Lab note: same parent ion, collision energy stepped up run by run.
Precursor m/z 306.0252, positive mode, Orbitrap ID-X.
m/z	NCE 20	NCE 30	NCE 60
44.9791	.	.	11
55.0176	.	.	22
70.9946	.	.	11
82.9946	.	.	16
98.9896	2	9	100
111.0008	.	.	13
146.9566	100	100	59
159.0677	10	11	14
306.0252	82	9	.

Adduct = [M+H]+
Fragments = 159.0677 C10H9NO+; 146.9566 C4H3O2S2+; 82.9946 C4H3S+
Formula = C14H11NO3S2
Smiles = Cc1cc(=O)n(S(=O)(=O)c2cccs2)c2ccccc12
